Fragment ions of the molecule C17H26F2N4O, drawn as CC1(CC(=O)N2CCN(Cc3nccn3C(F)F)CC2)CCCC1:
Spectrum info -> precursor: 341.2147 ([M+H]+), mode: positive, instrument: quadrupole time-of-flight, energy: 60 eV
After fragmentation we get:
m/z,RA
99.0920,100
83.0858,50
97.1015,22
70.0654,11
84.0683,8
131.0424,3
Collision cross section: 182.9
